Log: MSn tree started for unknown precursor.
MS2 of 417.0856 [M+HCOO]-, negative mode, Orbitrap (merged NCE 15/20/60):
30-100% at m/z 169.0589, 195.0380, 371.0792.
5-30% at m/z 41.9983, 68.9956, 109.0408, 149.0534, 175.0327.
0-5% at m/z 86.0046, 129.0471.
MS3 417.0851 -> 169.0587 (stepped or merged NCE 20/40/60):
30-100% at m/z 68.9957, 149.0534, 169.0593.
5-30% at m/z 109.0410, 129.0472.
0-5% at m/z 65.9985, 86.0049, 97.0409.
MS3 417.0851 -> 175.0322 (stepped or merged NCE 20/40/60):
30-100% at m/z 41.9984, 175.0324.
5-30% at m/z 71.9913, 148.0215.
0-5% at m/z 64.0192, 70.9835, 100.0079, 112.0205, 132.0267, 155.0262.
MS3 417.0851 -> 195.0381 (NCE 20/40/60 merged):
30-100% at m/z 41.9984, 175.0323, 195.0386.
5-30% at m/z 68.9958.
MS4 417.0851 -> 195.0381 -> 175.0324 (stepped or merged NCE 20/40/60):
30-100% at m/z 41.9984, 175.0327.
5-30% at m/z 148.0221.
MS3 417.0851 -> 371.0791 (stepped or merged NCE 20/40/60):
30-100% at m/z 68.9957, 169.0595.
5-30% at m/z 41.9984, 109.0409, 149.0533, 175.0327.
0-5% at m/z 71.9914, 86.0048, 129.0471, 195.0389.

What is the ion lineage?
C16H16F3N4O4S- -(C10H11FN2O2S)-> C6H5F2N2O2-
C16H16F3N4O4S- -(CH2O2)-> C15H14F3N4O2S-
Question: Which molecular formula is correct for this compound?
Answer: C15H15F3N4O2S
Question: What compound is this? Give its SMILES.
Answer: FC(F)(F)CNC(=O)C(C)NC(=O)Nc1csnc1-c1ccccc1
